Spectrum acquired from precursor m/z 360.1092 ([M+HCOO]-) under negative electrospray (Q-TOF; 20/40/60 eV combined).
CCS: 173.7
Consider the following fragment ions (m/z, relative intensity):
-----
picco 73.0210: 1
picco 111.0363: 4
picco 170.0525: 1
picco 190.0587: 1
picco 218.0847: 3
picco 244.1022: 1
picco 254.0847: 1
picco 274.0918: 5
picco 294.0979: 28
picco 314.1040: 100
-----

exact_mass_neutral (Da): 315.1107
Ion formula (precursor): C14H14F4N5O2-
Interpreted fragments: 314.1040 C13H12F4N5-; 218.0847 C10H9FN5-; 111.0363 C5H4FN2-
Which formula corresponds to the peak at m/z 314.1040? C13H12F4N5-
Which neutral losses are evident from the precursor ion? CH2O2 (formic acid from the adduct) to 314.1040
Formula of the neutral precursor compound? C13H13F4N5
What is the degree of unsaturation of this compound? 8
Can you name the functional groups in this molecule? aniline nitrogen; pyridine; trifluoromethyl; aryl fluoride
Assigned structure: Fc1cccc(NCc2nnc3n2CC(C(F)(F)F)CC3)n1
Name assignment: 6-fluoro-N-{[6-(trifluoromethyl)-5H,6H,7H,8H-[1,2,4]triazolo[4,3-a]pyridin-3-yl]methyl}pyridin-2-amine
